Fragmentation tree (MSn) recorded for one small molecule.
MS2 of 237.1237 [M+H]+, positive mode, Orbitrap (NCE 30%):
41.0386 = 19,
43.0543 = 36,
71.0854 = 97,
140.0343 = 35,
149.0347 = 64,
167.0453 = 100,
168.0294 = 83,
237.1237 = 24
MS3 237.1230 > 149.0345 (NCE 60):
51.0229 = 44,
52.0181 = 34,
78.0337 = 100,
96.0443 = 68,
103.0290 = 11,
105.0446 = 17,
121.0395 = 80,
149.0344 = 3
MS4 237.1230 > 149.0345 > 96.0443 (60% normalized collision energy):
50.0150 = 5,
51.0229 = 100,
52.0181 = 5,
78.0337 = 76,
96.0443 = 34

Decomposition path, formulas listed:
C12H17N2O3+ -(C5H12O)-> C7H5N2O2+
{"formula": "C12H16N2O3", "smiles": "CC(C)(C)CNC(=O)c1ccc(C(=O)O)cn1"}
